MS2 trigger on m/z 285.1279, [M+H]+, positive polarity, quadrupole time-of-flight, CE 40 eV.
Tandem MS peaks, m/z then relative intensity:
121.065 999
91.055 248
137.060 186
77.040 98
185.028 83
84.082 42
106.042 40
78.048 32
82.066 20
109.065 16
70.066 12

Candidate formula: C13H20N2O3S
Annotation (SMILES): COc1ccc(S(=O)(=O)N2CCCC2CN)c(C)c1
Known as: 1-[1-(4-methoxy-2-methylbenzenesulfonyl)pyrrolidin-2-yl]methanamine
